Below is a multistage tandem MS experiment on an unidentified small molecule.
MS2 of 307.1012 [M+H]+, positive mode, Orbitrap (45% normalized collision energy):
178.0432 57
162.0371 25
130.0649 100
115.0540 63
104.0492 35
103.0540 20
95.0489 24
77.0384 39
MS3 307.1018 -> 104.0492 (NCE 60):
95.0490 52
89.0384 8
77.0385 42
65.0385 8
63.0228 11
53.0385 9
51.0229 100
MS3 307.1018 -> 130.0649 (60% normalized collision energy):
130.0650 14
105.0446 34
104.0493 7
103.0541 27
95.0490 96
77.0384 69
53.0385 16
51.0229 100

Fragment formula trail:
C17H15N4S+ -(C8H7N3S)-> C9H8N+
formula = C17H14N4S
smiles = c1ccccc1-c1nnc2n1NCC=C(c1ccccc1)S2
